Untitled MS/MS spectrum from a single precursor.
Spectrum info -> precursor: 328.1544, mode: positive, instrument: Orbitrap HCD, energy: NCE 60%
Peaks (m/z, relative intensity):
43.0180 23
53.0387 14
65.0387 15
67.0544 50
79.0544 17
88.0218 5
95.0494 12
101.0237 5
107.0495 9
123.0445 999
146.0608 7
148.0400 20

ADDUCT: [M+H]+
NEUTRAL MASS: 327.1471
PRECURSOR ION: C19H22NO4+
FRAGMENTS: 123.0445 C7H7O2+; 67.0544 C5H7+
FORMULA: C19H21NO4
RDBE: 10
GROUPS: lactam; ketone; alcohol; benzene ring; furan
SMILES: Cc1coc(C)c1C(=O)CC1(O)C(=O)N(C(C)C)c2ccccc21
NAME: 3-[2-(2,4-dimethylfuran-3-yl)-2-oxoethyl]-3-hydroxy-1-(propan-2-yl)-1,3-dihydro-2H-indol-2-one
